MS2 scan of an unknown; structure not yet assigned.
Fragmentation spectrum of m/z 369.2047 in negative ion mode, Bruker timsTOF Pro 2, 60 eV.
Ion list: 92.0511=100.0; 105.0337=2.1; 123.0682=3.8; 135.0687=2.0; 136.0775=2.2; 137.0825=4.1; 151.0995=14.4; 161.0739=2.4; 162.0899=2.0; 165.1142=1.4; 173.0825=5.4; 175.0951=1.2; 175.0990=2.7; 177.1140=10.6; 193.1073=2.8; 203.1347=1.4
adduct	[M-H]-
formula	C19H26N6O2
smiles	CCN(C)c1cc(N2CC(O)CC2CNC(=O)c2ccnc(C)c2)ncn1
